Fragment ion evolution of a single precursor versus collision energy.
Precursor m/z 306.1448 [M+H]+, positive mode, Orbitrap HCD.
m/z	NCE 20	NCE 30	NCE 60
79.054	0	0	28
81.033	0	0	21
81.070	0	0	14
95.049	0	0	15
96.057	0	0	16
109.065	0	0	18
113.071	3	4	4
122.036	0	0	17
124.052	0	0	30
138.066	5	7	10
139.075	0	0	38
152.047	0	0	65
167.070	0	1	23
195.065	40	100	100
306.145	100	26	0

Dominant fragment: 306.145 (C15H20N3O4+) at low energy, 195.065 (C10H11O4+) at high energy.
Fragments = 195.065 C10H11O4+; 167.070 C9H11O3+; 152.047 C8H8O3+; 139.075 C8H11O2+; 124.052 C7H8O2+; 122.036 C7H6O2+; 109.065 C7H9O+
Formula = C15H19N3O4
Smiles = COc1cc(C(=O)Nc2cc(C)nn2C)cc(OC)c1OC
